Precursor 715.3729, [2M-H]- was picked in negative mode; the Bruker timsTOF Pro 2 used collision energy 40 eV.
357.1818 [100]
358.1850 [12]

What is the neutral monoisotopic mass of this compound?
358.1893
Which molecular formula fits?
C20H26N2O4
Peak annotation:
357.1818 C20H25N2O4-
